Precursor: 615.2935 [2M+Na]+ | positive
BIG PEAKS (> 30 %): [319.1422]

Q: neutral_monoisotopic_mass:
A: 296.1525
Q: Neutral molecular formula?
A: C18H20N2O2
Q: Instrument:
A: Bruker timsTOF Pro 2
Q: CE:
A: 40 eV
Q: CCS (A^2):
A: 291.8
